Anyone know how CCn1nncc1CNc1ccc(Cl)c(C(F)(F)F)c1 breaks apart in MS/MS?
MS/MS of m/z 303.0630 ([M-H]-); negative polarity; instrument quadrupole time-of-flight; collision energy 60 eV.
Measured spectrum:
high: m/z 193.999
mid: m/z 68.050, 178.986, 184.038, 190.018
CCS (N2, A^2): 161.7
